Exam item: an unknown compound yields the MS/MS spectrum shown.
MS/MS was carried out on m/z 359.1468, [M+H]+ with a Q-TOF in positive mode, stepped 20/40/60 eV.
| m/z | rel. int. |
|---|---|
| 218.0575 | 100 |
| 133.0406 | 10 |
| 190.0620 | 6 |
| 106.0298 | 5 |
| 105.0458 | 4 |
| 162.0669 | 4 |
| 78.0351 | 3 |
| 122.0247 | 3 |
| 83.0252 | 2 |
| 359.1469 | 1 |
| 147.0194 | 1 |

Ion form [M+H]+; neutral M computed as 359.1468 - 1.0073 = 358.1395.
Even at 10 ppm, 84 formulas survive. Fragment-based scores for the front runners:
C16H18N6O4 +1.6 ppm, 100%
C13H19FN6O5 -1.6 ppm, 100%
C14H23N4O5P -3.0 ppm, 100%
C11H19ClN10O2 +4.0 ppm, 100%
Candidate C16H18N6O4 preferred (+1.6 ppm, RDBE 11); candidates such as C13H19FN6O5 achieve the same coverage only with more heteroatom kinds.
Breaking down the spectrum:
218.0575 C10H8N3O3+, loss of C6H11N3O
190.0620 C9H8N3O2+, loss of C7H11N3O2
133.0406 C7H5N2O+, loss of C9H14N4O3
106.0298 C6H4NO+, loss of C10H15N5O3
105.0458 C6H5N2+, loss of C10H14N4O4
Each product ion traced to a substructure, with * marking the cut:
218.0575 *C(=O)c1ccc(OCc2nc(C)no2)nc1
190.0620 *c1ccc(OCc2nc(C)no2)nc1
133.0406 *c1ccc(C(=O)N(*)C)cn1
Formula C16H18N6O4 - structure CN(C(=O)c1ccc(OCc2nc(C)no2)nc1)C(C)c1nc(C)no1.
FYI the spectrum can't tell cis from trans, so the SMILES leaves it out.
